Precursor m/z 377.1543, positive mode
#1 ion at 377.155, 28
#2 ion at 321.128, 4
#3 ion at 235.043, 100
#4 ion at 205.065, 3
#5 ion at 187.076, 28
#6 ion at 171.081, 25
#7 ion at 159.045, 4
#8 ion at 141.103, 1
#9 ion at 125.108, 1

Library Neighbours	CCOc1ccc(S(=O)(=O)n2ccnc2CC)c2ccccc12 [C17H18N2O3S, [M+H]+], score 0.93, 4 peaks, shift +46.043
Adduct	[M+H]+
Formula	C19H24N2O4S
Fragments	321.128 C16H21N2O3S+; 235.043 C12H11O3S+; 171.081 C12H11O+
Name	4-ethoxy-N-(1-propanoylpyrrolidin-3-yl)naphthalene-1-sulfonamide
Smiles	CCOc1ccc(S(=O)(=O)NC2CCN(C(=O)CC)C2)c2ccccc12
Instrument	Bruker timsTOF Pro 2
Collision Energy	20 eV
